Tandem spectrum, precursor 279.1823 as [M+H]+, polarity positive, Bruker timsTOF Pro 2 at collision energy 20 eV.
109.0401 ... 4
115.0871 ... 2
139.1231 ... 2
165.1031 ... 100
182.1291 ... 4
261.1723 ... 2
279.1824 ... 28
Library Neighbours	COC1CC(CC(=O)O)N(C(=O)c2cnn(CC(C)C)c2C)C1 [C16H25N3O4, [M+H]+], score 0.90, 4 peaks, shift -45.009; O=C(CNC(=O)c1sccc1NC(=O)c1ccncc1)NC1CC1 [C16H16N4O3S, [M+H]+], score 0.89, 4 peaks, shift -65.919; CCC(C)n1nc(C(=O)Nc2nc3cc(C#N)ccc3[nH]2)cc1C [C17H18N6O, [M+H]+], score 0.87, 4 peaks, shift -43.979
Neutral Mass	278.1743
Formula	C14H22N4O2
Fragments	182.1291 C9H16N3O+, 165.1031 C9H13N2O+, 109.0401 C5H5N2O+
Smiles	C1CNC(=O)C(NC(=O)c2cn(CCCC)nc2C)C1
